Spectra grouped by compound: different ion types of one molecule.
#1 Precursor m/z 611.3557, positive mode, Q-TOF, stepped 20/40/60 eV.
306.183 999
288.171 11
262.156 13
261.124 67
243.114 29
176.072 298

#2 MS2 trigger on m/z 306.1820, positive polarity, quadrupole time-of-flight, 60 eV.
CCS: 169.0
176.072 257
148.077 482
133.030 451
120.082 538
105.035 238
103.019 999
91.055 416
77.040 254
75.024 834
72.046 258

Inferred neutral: 305.1742 from 611.3557 as [2M+H]+, 305.1747 from 306.1820 as [M+H]+
formula	C16H23N3O3
fragments	from the [M+H]+ precursor, 148.077 C9H10NO+, 133.030 C8H5O2+, 120.082 C8H10N+, 103.019 C7H3O+, 75.024 C6H3+
smiles	CN(C)C(=O)c1cccc(C(=O)N2CC(O)C(N(C)C)C2)c1
